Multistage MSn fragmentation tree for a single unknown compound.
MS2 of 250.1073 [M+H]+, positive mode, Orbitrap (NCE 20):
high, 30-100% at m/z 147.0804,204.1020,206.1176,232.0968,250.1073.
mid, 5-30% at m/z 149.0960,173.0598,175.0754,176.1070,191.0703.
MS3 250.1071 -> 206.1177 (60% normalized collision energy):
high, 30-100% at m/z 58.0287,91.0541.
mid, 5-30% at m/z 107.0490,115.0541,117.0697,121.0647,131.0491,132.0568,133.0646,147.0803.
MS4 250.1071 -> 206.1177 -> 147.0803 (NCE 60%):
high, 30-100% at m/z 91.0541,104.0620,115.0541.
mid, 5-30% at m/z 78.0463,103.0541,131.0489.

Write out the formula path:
C13H16NO4+ -(CO2)-> C12H16NO2+ -(C2H5NO)-> C10H11O+
Formula	C13H15NO4
Smiles	COc1ccc(C2C(C(=O)O)CC(=O)N2C)cc1
Name	2-(4-methoxyphenyl)-1-methyl-5-oxopyrrolidine-3-carboxylic acid
